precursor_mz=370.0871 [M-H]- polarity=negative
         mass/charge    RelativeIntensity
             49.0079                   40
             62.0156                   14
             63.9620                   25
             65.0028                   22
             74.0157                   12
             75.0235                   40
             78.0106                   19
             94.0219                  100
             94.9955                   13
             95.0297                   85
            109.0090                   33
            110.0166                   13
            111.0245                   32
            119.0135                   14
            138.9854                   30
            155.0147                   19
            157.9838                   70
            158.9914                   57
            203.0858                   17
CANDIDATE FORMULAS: C12H22ClF4NO3S (-0.3 ppm), C8H21ClF3N7S2 (+0.9 ppm), C15H18FN3O5S (-2.0 ppm), C12H18N7O3PS (+3.9 ppm); 62 CHNOPSFCl formulas within 5 ppm
FORMULA: C15H18FN3O5S
FRAGMENTS: 138.9854 C6H3O2S-, 119.0135 C7H3O2-, 109.0090 C6H2FO-, 95.0297 C6H4F-, 94.0219 C6H3F-, 75.0235 C6H3-, 63.9620 O2S-
SMILES: COCCn1nc(C)c(NS(=O)(=O)c2ccc(C(=O)O)c(F)c2)c1C
INSTRUMENT: Orbitrap ID-X
COLLISION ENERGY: NCE 60
